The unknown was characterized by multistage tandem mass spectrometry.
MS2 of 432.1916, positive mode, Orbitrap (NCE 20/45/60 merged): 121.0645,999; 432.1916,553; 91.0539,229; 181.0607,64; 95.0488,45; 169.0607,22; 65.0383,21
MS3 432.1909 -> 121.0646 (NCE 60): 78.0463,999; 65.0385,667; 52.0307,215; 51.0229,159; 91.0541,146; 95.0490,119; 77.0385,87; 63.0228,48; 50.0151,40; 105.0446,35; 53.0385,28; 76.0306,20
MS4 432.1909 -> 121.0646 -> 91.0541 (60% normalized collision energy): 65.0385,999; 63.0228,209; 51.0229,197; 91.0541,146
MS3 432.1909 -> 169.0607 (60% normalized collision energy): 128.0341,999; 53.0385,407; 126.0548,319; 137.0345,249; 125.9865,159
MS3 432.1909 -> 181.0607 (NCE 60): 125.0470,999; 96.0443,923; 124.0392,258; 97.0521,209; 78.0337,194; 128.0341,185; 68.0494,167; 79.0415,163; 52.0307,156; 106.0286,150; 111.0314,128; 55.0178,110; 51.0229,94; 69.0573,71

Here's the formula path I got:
C25H26N3O4+ -(C17H17N3O3)-> C8H9O+ -(CH2O)-> C7H7+
C25H26N3O4+ -(C18H17NO)-> C7H9N2O3+
C25H26N3O4+ -(C17H17NO)-> C8H9N2O3+
Question: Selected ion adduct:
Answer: [M+H]+
Question: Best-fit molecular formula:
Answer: C25H25N3O4
Question: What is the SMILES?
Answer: C(Cc1c[nH]c2ccccc12)NC(=O)c1cc(=O)c(OCc2cccc(OC)c2)cn1C
